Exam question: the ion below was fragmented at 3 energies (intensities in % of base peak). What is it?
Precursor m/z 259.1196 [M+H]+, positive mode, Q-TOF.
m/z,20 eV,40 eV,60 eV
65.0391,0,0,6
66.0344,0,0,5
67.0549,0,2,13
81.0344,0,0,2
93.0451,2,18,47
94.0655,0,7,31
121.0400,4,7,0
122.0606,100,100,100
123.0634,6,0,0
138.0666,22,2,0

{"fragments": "138.0666 C6H8N3O+, 122.0606 C7H8NO+, 94.0655 C6H8N+, 93.0451 C5H5N2+", "formula": "C13H14N4O2", "smiles": "Cc1cc(C(=O)Nc2cccc(C(N)=O)n2)c(C)[nH]1"}
